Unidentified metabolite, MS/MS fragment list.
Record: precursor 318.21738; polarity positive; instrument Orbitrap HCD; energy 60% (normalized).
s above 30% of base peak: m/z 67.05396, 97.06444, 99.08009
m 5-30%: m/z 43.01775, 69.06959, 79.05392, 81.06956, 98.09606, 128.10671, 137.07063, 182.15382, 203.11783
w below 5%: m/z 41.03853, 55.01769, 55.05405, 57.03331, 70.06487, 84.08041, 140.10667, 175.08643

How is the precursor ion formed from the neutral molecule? [M+H]+
Annotated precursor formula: C18H28N3O2+
Which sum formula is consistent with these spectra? C18H27N3O2
Total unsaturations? 7
What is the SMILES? O=c1ccc(C2CC2)nn1C1CCN(CC2CCOCC2)CC1
